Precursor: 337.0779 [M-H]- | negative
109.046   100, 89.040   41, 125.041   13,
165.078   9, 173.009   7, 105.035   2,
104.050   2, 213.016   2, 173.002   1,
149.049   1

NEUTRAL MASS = 338.0849
CANDIDATE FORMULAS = C14H15FN4O3S (+0.8 ppm), C16H19ClN2O2S (-1.2 ppm), C17H11F5N2 (+2.8 ppm), C15H16FN2O4P (+5.9 ppm), C12H14F4N4OS (+8.1 ppm); 101 CHNOPSFCl formulas within 10 ppm
FORMULA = C14H15FN4O3S
RDBE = 9
NAME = 3-fluoro-4-methyl-N-{5-methyl-4-oxo-4H,5H,6H,7H-pyrazolo[1,5-a]pyrazin-2-yl}benzene-1-sulfonamide
SMILES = Cc1ccc(S(=O)(=O)Nc2cc3n(n2)CCN(C)C3=O)cc1F
INSTRUMENT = Bruker timsTOF Pro 2
COLLISION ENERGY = 60 eV
CCS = 246.1
